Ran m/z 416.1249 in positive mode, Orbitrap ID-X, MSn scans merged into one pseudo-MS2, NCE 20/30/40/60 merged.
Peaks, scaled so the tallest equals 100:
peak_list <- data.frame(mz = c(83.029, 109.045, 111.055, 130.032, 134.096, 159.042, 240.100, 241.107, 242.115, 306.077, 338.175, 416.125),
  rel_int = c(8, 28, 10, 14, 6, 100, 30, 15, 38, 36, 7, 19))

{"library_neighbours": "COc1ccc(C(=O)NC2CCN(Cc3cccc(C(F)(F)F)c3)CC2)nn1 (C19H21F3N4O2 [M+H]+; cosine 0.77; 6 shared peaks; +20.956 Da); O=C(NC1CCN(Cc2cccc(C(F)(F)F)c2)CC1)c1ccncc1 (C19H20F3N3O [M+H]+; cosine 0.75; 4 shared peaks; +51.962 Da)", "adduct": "[M+H]+", "neutral_mass": "415.1177", "candidate_formulas": "C24H21N3S2 (-0.2 ppm), C18H20F3N3O3S (-0.3 ppm), C17H31Cl2NO2S2 (+0.7 ppm), C16H25F3NO4PS (-4.3 ppm); 95 CHNOPSFCl formulas within 5 ppm", "formula": "C18H20F3N3O3S", "fragments": "306.077 C13H15F3NO2S+, 159.042 C8H6F3+, 109.045 C7H6F+", "smiles": "Cc1ccc(OCC2CCN(S(=O)(=O)Cc3cccc(C(F)(F)F)c3)C2)nn1"}
